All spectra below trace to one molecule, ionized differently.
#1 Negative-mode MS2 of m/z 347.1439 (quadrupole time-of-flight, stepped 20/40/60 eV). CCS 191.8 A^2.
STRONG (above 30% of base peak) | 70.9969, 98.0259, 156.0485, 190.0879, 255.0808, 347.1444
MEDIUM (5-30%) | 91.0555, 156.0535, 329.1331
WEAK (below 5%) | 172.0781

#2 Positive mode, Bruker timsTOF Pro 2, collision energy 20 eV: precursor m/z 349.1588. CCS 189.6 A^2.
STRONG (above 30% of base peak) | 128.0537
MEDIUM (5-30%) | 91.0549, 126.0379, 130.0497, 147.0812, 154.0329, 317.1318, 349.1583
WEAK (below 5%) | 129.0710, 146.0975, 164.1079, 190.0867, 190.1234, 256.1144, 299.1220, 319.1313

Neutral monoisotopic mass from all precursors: 348.1512 from 347.1439 as [M-H]-; 348.1515 from 349.1588 as [M+H]+.
{"formula": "C18H24N2O3S", "fragments": "from the [M-H]- precursor, 255.0808 C11H15N2O3S-, 190.0879 C11H12NO2-, 156.0485 C7H10NOS-, 98.0259 C4H4NO2-, 91.0555 C7H7-", "smiles": "COC(C)c1nc(C)c(C(=O)NC(C)C(O)Cc2ccccc2)s1", "name": "N-(3-hydroxy-4-phenylbutan-2-yl)-2-(1-methoxyethyl)-4-methyl-1,3-thiazole-5-carboxamide"}
